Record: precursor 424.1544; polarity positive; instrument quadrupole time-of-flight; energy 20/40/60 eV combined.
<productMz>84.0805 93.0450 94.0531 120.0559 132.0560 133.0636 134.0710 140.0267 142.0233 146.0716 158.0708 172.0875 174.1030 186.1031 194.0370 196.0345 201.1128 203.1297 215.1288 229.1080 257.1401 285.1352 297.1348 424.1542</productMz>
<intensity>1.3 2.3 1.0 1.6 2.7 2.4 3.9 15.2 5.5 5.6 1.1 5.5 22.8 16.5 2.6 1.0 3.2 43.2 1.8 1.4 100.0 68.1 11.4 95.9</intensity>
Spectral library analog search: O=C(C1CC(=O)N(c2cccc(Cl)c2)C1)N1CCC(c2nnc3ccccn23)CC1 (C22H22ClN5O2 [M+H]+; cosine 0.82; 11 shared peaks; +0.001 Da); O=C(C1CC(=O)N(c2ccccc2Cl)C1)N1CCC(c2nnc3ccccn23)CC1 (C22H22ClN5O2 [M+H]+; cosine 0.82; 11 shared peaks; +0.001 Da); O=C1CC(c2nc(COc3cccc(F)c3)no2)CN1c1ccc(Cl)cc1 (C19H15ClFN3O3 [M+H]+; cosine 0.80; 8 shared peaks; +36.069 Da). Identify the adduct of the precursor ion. [M+H]+. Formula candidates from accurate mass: C15H21F4N7OS (+1.6 ppm), C16H23F6NO5 (-2.2 ppm), C22H22ClN5O2 (+2.2 ppm), C12H25ClF3N7O2S (+9.5 ppm); 172 CHNOPSFCl formulas within 10 ppm. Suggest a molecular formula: C22H22ClN5O2. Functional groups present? amide; lactam; benzene ring; pyridine; piperidine; aryl chloride. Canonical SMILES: O=C(C1CC(=O)N(c2cccc(Cl)c2)C1)N1CCCC(c2nnc3ccccn23)C1. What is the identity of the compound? 1-(3-chlorophenyl)-4-(3-{[1,2,4]triazolo[4,3-a]pyridin-3-yl}piperidine-1-carbonyl)pyrrolidin-2-one.
